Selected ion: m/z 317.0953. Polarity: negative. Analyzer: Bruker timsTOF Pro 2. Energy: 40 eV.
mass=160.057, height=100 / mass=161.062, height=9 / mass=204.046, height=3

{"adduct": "[M-H]-", "neutral_mass": "318.1016", "candidate_formulas": "C12H22F3O2PS (-1.4 ppm), C16H15FN2O4 (+3.1 ppm), C13H19FN2O4S (-7.5 ppm); 69 CHNOPSFCl formulas within 10 ppm", "formula": "C16H15FN2O4", "groups": "carboxylic acid, amide, benzene ring, pyridine, morpholine, aryl fluoride", "smiles": "Cc1nc2cc(F)ccc2cc1C(=O)N1CCOCC1C(=O)O", "name": "4-(7-fluoro-2-methylquinoline-3-carbonyl)morpholine-3-carboxylic acid"}
